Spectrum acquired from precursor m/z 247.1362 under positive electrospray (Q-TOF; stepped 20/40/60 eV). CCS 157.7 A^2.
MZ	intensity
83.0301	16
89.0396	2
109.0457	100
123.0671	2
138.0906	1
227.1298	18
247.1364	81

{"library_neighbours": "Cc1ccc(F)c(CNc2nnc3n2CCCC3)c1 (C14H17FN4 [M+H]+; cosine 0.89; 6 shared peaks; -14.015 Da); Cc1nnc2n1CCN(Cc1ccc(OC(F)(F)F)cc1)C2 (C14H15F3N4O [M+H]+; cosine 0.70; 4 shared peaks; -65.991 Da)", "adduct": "[M+H]+", "neutral_mass": "246.1281", "candidate_formulas": "C12H22O3S (-0.2 ppm), C13H15FN4 (+3.4 ppm), C12H20ClFN2 (-4.0 ppm), C7H17F3N4O2 (-5.8 ppm), C12H19FO4 (+8.9 ppm); 6 CHNOPSFCl formulas within 10 ppm", "formula": "C13H15FN4", "precursor_ion": "C13H16FN4+", "fragments": "227.1298 C13H15N4+; 109.0457 C7H6F+", "neutral_losses": "FH (hydrogen fluoride) to 227.1298", "diagnostic_ions": "109.0457 = fluorobenzyl", "smiles": "Cn1c(NCc2ccc(F)cc2)nnc1C1CC1"}
